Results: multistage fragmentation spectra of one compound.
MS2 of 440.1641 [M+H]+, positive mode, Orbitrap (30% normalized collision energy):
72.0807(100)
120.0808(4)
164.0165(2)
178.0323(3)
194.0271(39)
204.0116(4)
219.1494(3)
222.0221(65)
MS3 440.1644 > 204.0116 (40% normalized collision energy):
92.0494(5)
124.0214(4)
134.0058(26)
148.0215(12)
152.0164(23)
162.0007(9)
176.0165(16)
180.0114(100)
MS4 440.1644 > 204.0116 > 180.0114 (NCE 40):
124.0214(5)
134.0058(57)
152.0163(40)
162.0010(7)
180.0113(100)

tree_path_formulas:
C23H26N3O4S+ -(C13H20N2O2)-> C10H6NO2S+ -(C2)-> C8H6NO2S+
{"formula": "C23H25N3O4S", "smiles": "O=C(NC(Cc1ccccc1)C(=O)N1CCCC1)C(O)C(O)c1nc2ccccc2s1"}
